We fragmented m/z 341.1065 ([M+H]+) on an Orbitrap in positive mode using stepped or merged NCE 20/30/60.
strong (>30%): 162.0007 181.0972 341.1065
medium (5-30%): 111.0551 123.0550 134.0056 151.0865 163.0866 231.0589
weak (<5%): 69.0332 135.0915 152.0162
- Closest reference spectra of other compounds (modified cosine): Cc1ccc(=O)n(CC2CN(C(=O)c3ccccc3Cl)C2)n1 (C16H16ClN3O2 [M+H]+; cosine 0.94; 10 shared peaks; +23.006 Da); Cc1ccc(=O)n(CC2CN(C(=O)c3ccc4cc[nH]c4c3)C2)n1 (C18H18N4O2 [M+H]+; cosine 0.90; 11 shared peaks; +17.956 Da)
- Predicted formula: C17H16N4O2S
- Suggested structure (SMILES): Cc1ccc(=O)n(CC2CN(C(=O)c3ccc4ncsc4c3)C2)n1
